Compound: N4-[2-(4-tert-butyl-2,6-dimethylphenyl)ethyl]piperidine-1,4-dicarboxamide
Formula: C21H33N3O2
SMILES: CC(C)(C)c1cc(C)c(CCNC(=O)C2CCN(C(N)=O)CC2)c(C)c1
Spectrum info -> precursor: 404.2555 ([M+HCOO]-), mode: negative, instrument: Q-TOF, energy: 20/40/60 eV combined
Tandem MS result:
tall, 30-100%: m/z 315.2450 [C20H31N2O-]
medium, 5-30%: m/z 175.1481 [C13H19-] 358.2484 [C21H32N3O2-] 404.2530
CCS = 212.0
